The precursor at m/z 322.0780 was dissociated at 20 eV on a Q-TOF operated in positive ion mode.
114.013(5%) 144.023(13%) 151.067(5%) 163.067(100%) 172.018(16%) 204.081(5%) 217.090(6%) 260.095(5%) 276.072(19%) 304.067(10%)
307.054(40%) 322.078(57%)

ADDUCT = [M+H]+
FORMULA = C13H12FN5O2S
PRECURSOR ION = C13H13FN5O2S+
FRAGMENTS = 307.054 C12H10FN5O2S+, 304.067 C13H11FN5OS+, 276.072 C12H11FN5S+, 260.095 C12H11FN5O+, 163.067 C9H8FN2+, 151.067 C8H8FN2+, 144.023 C4H6N3OS+, 114.013 C3H4N3S+
NEUTRAL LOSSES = CH3 (a methyl radical) to 307.054, H2O (water) to 304.067
SMILES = c1(-c2ccc(C)c(F)c2)noc(Cn2cnnc2S(C)=O)n1
NAME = 3-(3-fluoro-4-methylphenyl)-5-[(3-methanesulfinyl-4H-1,2,4-triazol-4-yl)methyl]-1,2,4-oxadiazole
